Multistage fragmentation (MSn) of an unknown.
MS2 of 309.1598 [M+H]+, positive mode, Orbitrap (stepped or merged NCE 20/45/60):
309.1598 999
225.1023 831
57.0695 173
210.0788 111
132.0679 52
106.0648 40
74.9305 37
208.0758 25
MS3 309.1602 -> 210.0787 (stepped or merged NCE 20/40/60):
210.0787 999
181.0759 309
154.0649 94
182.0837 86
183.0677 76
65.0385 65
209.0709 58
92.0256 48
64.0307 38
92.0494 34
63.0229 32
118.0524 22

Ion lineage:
C19H21N2O2+ -(C6H11O)-> C13H10N2O+
Question: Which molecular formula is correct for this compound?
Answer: C19H20N2O2
Question: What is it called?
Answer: N-[3-(1,3-benzoxazol-2-yl)-2-methylphenyl]-3-methylbutanamide
Question: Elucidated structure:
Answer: Cc1c(NC(=O)CC(C)C)cccc1-c1nc2ccccc2o1
